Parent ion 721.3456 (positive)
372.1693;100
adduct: [2M+Na]+
formula: C21H23N3O2
instrument: Bruker timsTOF Pro 2
collision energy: 20 eV
ccs: 274.5
